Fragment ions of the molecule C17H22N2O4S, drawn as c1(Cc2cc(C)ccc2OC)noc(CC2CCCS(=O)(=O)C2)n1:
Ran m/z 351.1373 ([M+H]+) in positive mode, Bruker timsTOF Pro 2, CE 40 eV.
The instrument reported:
mz,intensity,formula
146.0837,773,C9H10N2+
162.0786,999,C9H10N2O+
178.1057,623,
179.1198,97,
196.0170,440,
298.9950,97,
301.0654,97,
